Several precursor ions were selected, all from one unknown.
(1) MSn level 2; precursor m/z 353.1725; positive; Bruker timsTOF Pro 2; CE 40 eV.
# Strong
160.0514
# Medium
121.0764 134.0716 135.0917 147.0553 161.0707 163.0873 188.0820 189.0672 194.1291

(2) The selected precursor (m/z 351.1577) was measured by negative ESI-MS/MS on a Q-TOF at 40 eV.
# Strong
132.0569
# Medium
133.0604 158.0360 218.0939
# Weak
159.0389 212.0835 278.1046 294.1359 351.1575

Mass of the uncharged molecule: 352.1652 from 353.1725 as [M+H]+, 352.1650 from 351.1577 as [M-H]-.
formula	C18H20N6O2
fragments	from the [M+H]+ precursor, 189.0672 C10H9N2O2+, 163.0873 C9H11N2O+, 160.0514 C8H6N3O+, 147.0553 C8H7N2O+, 134.0716 C7H8N3+
smiles	CN1C(=O)CCC(C(=O)Nc2nc3ccccc3[nH]2)C1c1ccnn1C
